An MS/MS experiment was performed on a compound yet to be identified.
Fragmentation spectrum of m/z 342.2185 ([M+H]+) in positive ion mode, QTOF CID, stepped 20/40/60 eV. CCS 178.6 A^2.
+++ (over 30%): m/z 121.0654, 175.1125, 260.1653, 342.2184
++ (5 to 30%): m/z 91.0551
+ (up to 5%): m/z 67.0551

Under [M+H]+, neutral M equals 342.2185 - 1.0073 = 341.2112 Da.
Neutral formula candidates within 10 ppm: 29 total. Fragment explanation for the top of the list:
C13H27N9S +0.6 ppm, 100%
C20H27N3O2 +2.6 ppm, 100%
C15H28ClN7 +5.1 ppm, 100%
C15H25F2N7 -8.0 ppm, 100%
C18H26F3N3 +9.8 ppm, 100%
C13H27N9S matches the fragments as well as C20H27N3O2; still, the formula is C20H27N3O2 (+2.6 ppm, RDBE 9).
So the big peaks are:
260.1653 C16H22NO2+, loss of C4H6N2
175.1125 C12H15O+, loss of C8H13N3O
121.0654 C8H9O+, loss of C12H19N3O
91.0551 C7H7+, loss of C13H21N3O2
67.0551 C5H7+, loss of C15H21N3O2
Substructure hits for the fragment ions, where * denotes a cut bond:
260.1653 *CCCNC(=O)C1(c2cccc(OC)c2)CCCC1
175.1125 *C1(c2cccc(OC)c2)CCCC1
67.0551 *C1(*)CCCC1
Taken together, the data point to C1CCCC1(C(=O)NCCCn1ccnc1C)c1cccc(OC)c1 (C20H27N3O2).
